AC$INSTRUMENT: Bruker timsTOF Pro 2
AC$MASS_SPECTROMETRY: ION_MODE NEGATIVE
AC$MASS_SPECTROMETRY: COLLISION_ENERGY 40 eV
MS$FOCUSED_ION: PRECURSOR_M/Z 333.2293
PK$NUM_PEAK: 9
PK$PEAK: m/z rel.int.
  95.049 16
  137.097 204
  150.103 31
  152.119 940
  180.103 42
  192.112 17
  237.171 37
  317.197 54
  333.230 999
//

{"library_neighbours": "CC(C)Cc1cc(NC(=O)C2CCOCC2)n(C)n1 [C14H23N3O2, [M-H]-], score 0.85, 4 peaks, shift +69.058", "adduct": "[M-H]-", "formula": "C18H30N4O2", "smiles": "Cn1nc(C(C)(C)C)cc1NC(=O)CN1CCOC2CCCCC21"}
